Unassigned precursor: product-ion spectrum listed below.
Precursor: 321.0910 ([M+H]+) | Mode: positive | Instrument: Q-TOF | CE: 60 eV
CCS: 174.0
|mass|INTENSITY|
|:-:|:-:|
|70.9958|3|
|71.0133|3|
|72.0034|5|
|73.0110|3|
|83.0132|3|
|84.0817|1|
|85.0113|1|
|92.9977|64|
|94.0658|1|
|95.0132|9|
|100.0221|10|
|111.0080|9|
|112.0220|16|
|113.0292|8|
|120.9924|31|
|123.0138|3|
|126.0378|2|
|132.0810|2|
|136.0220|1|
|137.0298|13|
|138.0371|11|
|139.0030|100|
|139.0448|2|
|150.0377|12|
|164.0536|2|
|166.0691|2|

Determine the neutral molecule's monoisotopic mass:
320.0831
Which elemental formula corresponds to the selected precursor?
C15H17N2O4S+
Write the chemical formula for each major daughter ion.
139.0030 C6H3O4+; 120.9924 C6HO3+; 92.9977 C5HO2+
What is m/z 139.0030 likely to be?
C6H3O4+
Product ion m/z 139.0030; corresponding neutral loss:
C9H14N2S
Molecular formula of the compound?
C15H16N2O4S
How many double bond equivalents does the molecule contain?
9
Substructures:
carboxylic acid; amide; piperidine; furan; thiazole
Q: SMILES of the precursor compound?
C(=O)(c1cc(C(=O)O)co1)N1CCCCC1c1nc(C)cs1
